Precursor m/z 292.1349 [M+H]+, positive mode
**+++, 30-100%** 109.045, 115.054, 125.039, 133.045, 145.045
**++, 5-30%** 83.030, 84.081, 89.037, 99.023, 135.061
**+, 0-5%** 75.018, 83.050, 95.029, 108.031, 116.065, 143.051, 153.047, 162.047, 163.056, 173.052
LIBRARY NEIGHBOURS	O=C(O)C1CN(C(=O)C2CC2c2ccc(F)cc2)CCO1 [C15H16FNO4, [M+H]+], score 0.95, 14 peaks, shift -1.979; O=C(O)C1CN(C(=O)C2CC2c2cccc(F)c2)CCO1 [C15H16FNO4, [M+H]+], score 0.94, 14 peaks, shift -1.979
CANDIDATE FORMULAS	C16H18FNO3 (+1.9 ppm), C13H23Cl2N3 (+2.5 ppm), C11H22ClN5S (-2.8 ppm), C12H17N7S (+3.5 ppm); 22 CHNOPSFCl formulas within 10 ppm
FORMULA	C16H18FNO3
SMILES	CC1(C(=O)O)CCN(C(=O)C2CC2c2cccc(F)c2)C1
INSTRUMENT	Bruker timsTOF Pro 2
COLLISION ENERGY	60 eV
CCS	166.8
